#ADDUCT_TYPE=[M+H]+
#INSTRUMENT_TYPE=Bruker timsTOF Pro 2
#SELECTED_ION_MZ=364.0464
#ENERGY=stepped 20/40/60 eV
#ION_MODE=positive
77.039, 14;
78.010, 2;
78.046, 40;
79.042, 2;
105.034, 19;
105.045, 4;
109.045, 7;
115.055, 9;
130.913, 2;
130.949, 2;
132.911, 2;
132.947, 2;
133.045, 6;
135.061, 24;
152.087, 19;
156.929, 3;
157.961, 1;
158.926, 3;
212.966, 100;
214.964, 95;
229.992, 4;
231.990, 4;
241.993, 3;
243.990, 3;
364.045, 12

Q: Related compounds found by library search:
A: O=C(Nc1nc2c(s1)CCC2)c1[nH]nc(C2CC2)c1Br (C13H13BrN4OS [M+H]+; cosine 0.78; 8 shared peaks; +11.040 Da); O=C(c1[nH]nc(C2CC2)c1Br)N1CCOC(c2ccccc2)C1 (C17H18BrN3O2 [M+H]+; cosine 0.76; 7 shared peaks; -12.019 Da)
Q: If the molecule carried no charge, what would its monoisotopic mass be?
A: 363.0383
Q: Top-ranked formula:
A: C16H15BrFN3O
Q: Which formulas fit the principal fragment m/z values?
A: 212.966 C7H6BrN2O+, 152.087 C9H11FN+, 135.061 C9H8F+
Q: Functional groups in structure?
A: amide; benzene ring; pyrazole; aryl fluoride; aryl bromide
Q: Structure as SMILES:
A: O=C(NC1CC1c1cccc(F)c1)c1[nH]nc(C2CC2)c1Br
